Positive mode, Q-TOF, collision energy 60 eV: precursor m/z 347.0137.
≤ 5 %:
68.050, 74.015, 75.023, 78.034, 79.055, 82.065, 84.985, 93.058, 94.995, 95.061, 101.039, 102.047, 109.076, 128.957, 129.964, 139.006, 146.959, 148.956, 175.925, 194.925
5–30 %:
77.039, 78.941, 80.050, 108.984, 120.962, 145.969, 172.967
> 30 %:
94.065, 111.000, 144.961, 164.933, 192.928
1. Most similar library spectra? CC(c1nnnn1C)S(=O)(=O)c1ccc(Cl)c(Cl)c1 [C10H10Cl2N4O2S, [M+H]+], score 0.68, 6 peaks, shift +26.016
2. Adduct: [M+H]+
3. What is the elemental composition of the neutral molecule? C12H12Cl2N4O2S
4. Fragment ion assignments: 192.928 C6H3Cl2OS+; 164.933 C5H3Cl2S+; 144.961 C6H3Cl2+; 111.000 C6H4Cl+; 108.984 C6H2Cl+
5. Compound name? 1-cyclopropyl-5-[1-(3,4-dichlorobenzenesulfonyl)ethyl]-1H-1,2,3,4-tetrazole
6. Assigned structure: CC(c1nnnn1C1CC1)S(=O)(=O)c1ccc(Cl)c(Cl)c1
